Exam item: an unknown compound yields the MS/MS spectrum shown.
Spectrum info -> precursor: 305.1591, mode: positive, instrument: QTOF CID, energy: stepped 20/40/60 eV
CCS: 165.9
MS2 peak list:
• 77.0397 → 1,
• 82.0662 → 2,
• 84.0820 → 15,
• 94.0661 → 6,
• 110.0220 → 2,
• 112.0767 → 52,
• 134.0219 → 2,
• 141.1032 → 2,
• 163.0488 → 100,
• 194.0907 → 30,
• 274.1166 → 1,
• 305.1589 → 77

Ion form [M+H]+; neutral M computed as 305.1591 - 1.0073 = 304.1518.
A 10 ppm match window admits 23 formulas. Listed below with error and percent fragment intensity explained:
C13H19F3N4O +2.4 ppm, 100%
C11H16N10O +3.2 ppm, 100%
C11H24N6S2 +4.7 ppm, 100%
C10H20N6O5 +7.6 ppm, 100%
C12H21FN4O4 -9.4 ppm, 85%
Fragments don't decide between C13H19F3N4O and C11H16N10O here. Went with C13H19F3N4O (+2.4 ppm, RDBE 5).
Fragment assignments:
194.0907 C7H11F3N3+, loss of C6H9NO
163.0488 C6H6F3N2+, loss of C7H14N2O
112.0767 C6H10NO+, loss of C7H10F3N3
84.0820 C5H10N+, loss of C8H10F3N3O; tetrahydropyridinium (piperidine type)
Compound: CN(Cc1cn(C)nc1C(F)(F)F)C(=O)C1CCNCC1; Formula: C13H19F3N4O
